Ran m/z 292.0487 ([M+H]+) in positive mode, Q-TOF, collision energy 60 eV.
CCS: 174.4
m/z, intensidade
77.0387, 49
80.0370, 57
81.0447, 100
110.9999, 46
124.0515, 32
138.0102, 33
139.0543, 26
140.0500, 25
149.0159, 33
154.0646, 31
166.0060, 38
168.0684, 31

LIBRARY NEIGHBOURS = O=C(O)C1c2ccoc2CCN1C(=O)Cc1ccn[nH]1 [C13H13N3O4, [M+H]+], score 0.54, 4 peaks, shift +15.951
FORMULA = C13H10ClN3O3
PRECURSOR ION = C13H11ClN3O3+
FRAGMENTS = 81.0447 C4H5N2+; 80.0370 C4H4N2+; 77.0387 C6H5+
SMILES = O=C(NC(C(=O)O)c1ccc(Cl)cc1)c1ccnnc1
